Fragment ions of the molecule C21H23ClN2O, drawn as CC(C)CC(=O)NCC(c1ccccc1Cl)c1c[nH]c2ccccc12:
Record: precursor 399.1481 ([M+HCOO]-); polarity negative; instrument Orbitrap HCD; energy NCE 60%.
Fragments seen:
strong (>30%): 44.9976 100.0759 [C5H10NO-] 130.0652 [C9H8N-] 157.0759 [C10H9N2-]
medium (5-30%): 41.9979 [CNO-] 156.0681 204.0801 241.1329
